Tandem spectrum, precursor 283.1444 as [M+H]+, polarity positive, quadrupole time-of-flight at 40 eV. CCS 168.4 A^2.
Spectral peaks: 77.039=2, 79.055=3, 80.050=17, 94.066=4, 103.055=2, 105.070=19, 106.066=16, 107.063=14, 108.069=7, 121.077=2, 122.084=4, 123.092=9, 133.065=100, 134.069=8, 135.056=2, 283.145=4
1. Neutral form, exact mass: 282.1368
2. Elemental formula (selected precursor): C17H19N2O2+
3. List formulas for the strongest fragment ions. 133.065 C9H9O+, 123.092 C7H11N2+, 106.066 C7H8N+, 105.070 C8H9+, 80.050 C5H6N+
4. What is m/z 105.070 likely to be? C8H9+
5. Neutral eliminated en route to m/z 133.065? C8H10N2O
6. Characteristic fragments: 77.039 = phenyl
7. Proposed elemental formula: C17H18N2O2
8. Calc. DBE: 10
9. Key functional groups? amide; phenol; benzene ring; pyridine
10. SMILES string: CC(NC(=O)C1CCc2cccc(O)c21)c1ccncc1
11. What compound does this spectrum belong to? 7-hydroxy-N-[(1R)-1-(pyridin-4-yl)ethyl]-2,3-dihydro-1H-indene-1-carboxamide
